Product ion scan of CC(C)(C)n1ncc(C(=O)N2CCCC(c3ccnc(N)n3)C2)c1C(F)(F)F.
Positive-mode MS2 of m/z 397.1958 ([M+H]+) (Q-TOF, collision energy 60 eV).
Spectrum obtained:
ms2 = [(163.012, 1.00, "C5H2F3N2O+"), (162.104, 0.37), (150.103, 0.36), (136.088, 0.25), (147.080, 0.18), (143.006, 0.07, "C5HF2N2O+"), (179.130, 0.07), (122.073, 0.07), (145.077, 0.06), (120.082, 0.06), (146.073, 0.05), (87.005, 0.04), (110.072, 0.04), (226.073, 0.04), (135.093, 0.03), (133.064, 0.03), (109.064, 0.03)]
CCS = 184.7
